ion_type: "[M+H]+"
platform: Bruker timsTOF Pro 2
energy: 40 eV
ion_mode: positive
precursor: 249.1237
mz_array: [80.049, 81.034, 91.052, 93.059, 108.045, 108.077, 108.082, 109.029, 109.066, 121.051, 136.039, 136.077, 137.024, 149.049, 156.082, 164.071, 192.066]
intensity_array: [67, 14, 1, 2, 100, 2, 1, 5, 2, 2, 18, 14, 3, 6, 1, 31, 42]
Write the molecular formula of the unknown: C13H16N2O3. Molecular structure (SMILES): CCC(=O)Nc1ccc(O)c(C(=O)NC2CC2)c1.
